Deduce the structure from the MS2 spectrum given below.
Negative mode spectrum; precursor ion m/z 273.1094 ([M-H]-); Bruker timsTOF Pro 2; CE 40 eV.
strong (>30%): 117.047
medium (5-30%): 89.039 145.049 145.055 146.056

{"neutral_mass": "274.1178", "fragments": "145.055 C7H5N4-", "formula": "C12H14N6O2", "rdbe": "9", "groups": "amide, urea, benzene ring", "smiles": "CNC(=O)NC(=O)CCn1nnc(-c2ccccc2)n1"}
